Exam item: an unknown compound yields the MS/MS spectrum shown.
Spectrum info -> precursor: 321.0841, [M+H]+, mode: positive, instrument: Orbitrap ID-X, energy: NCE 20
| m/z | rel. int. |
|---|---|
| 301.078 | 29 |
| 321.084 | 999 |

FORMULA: C16H11F3N2O2
SMILES: Cc1ccc2oc(C(=O)Nc3ccc(C(F)(F)F)cc3)cc2n1
